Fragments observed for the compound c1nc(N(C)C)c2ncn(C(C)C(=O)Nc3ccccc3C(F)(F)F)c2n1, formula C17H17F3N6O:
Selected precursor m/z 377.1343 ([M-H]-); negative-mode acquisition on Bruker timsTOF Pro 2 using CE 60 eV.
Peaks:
high (over 30%): 162.079 [C7H8N5-]
mid (5 to 30%): 146.060 [C9H8NO-],147.055
low (up to 5%): 105.033,118.028 [C7H4NO-],163.075
